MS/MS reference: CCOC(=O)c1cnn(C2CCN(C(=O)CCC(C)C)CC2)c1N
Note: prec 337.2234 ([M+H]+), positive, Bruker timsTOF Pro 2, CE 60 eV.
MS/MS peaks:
156.078/9 128.046/22 122.035/3 110.035/85 84.081/100
82.065/7 81.070/45 79.054/21 77.039/4 67.054/4
CCS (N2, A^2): 183.2
